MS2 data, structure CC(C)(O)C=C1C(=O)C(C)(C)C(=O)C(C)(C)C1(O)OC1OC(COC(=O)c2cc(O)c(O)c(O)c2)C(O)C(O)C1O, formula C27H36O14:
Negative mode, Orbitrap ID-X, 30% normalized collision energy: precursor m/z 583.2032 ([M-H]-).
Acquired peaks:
m/z  intensità [%]
123.0086  7
124.0165  3
125.0240  2
139.0035  5
140.0114  2
141.0191  5
151.0034  4
166.9983  28
168.0061  10
169.0139  29
177.0401  4
190.9982  2
211.0241  14
241.0344  3
269.0291  6
270.0370  6
271.0447  100
313.0551  5
329.0497  2
331.0653  10
